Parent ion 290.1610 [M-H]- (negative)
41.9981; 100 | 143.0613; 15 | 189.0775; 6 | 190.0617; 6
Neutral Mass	291.1695
Formula	C14H21N5O2
Fragments	190.0617 C9H8N3O2-, 189.0775 C9H9N4O-, 41.9981 CNO-
Diagnostic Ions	41.9981 = cyanate
Groups	amide, tertiary amine, urea, pyridine
Smiles	CN(C)C(=O)c1cc(NC(=O)N2CC(N(C)C)C2)ccn1
Instrument	Orbitrap ID-X
Collision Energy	NCE 60%
